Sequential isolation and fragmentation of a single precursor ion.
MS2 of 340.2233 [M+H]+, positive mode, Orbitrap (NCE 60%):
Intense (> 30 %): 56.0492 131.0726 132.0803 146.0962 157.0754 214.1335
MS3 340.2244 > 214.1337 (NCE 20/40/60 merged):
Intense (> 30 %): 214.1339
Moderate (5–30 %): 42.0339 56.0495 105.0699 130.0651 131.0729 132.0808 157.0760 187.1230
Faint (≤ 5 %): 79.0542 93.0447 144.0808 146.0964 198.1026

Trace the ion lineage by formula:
C18H26N7+ -(C5H10N4)-> C13H16N3+
{"formula": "C18H25N7", "smiles": "Cc1ccc(C)c(-n2ncc(NCc3nnnn3C(C)(C)C)c2C)c1"}
